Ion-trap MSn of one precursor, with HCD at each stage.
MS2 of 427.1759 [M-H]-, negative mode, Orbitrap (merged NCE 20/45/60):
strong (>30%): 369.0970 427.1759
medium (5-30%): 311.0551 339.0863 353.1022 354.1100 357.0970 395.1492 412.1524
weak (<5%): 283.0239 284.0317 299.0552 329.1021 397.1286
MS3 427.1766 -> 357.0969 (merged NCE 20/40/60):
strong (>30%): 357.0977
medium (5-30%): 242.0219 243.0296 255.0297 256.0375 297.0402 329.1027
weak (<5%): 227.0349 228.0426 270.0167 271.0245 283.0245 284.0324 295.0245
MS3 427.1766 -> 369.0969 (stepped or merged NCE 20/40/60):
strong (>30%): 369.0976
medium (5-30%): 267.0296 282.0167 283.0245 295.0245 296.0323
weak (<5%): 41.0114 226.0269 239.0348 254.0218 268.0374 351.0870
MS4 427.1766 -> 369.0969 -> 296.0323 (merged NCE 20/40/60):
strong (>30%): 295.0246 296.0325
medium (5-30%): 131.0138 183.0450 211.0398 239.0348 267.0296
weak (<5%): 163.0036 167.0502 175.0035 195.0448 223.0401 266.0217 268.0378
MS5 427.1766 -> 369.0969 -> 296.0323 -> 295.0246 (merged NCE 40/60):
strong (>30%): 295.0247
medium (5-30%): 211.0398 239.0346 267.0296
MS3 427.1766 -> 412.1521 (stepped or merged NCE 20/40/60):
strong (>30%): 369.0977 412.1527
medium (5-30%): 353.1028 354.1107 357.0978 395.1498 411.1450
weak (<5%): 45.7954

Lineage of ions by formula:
C24H27O7- -(C5H10)-> C19H17O7-
C24H27O7- -(C4H10)-> C20H17O7-
C24H27O7- -(CH3)-> C23H24O7-
1. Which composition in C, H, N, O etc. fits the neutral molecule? C24H28O7
2. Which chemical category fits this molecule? Organoheterocyclic compounds / Benzopyrans
3. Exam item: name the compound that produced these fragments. Cratoxylone
4. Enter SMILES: COc1c(O)cc2oc3cc(O)c(CCC(C)(C)O)c(O)c3c(=O)c2c1CC=C(C)C
